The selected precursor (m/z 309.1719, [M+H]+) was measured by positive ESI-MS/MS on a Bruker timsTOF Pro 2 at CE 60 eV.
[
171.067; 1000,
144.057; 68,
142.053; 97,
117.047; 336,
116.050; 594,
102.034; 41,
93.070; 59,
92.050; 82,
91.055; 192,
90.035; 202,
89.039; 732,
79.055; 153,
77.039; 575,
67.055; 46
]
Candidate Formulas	C18H20N4O (+3.0 ppm), C14H26ClFN2O2 (-6.7 ppm), C11H17FN10 (+8.0 ppm); 23 CHNOPSFCl formulas within 10 ppm
Formula	C18H20N4O
Precursor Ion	C18H21N4O+
Fragments	171.067 C9H7N4+; 144.057 C8H6N3+; 93.070 C7H9+; 92.050 C6H6N+; 91.055 C7H7+; 79.055 C6H7+; 77.039 C6H5+; 67.055 C5H7+
Smiles	N#Cc1nnc2ccccc2c1NC(C1CC1)C(CO)C1CC1
